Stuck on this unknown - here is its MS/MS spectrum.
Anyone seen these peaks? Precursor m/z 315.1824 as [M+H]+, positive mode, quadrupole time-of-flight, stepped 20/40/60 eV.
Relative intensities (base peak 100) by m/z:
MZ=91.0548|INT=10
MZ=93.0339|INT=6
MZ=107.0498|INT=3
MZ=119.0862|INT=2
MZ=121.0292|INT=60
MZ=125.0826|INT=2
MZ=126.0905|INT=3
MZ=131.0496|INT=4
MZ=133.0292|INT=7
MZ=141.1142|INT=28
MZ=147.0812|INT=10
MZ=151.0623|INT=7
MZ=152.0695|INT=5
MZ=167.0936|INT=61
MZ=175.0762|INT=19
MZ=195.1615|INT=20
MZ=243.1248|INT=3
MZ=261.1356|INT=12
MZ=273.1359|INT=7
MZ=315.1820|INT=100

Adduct [M+H]+ -> M = 315.1824 - 1.0073 = 314.1751 Da
10 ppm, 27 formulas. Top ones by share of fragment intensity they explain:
C14H23FN4O3 -0.9 ppm, 81%
C8H24FN8O2P +2.3 ppm, 64%
C17H22N4O2 +2.7 ppm, 100%
C12H23ClN8 +5.4 ppm, 65%
C14H26N4O2S -8.0 ppm, 81%
With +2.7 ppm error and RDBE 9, C17H22N4O2 fits the fragments better than the alternatives.
Explaining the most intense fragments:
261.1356 C13H17N4O2+, loss of C4H6
175.0762 C11H11O2+, loss of C6H12N4
167.0936 C7H11N4O+, loss of C10H12O
141.1142 C6H13N4+, loss of C11H10O2
121.0292 C7H5O2+, loss of C10H18N4
Structural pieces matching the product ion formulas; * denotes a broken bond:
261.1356 *Oc1ccccc1C(=O)Nc1nc(C(C)C)nn1C
175.0762 *C(=O)c1ccccc1OC1CCC1
167.0936 *C(=O)Nc1nc(C(C)C)nn1C
141.1142 *Nc1nc(C(C)C)nn1C
What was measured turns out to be CC(C)c1nc(NC(=O)c2ccccc2OC2CCC2)n(C)n1, i.e. C17H22N4O2.
Isomers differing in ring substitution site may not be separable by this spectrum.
